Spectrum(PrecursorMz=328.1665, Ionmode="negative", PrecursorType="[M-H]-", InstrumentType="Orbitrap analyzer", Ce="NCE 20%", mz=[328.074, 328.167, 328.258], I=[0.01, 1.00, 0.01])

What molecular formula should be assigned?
C18H23N3O3
